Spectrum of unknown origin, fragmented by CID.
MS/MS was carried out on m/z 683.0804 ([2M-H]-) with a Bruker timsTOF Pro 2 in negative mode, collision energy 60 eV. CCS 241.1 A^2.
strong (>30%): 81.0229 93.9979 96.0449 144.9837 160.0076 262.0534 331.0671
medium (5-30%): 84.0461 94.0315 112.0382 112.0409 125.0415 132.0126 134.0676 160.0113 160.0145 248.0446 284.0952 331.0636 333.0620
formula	C14H15ClN2O4S
smiles	CNS(=O)(=O)c1ccc(C(=O)NC(C)c2ccc(Cl)cc2)o1
name	N-[1-(4-chlorophenyl)ethyl]-5-(methylsulfamoyl)furan-2-carboxamide
